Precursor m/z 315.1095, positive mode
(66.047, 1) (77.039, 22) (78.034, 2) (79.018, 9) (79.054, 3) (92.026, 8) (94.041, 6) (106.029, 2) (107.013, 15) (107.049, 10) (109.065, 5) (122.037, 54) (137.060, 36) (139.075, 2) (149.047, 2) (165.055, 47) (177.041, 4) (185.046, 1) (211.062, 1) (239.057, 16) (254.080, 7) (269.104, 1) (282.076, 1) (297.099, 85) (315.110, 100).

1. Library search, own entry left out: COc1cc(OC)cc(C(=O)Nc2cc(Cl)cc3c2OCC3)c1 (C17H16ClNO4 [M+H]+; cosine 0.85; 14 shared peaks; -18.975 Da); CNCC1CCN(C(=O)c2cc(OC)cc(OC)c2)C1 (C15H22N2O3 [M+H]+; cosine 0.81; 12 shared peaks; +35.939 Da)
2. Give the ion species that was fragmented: [M+H]+
3. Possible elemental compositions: C15H14N4O4 (+2.3 ppm), C13H19FN4S2 (-4.1 ppm), C11H22O8S (-4.2 ppm); 51 CHNOPSFCl formulas within 10 ppm
4. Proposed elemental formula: C15H14N4O4
5. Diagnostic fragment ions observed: 77.039 = phenyl
6. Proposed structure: COc1cc(OC)cc(C(=O)Nc2nnc(-c3ccoc3)[nH]2)c1
7. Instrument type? Bruker timsTOF Pro 2
8. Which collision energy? 20/40/60 eV combined
9. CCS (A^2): 177.6
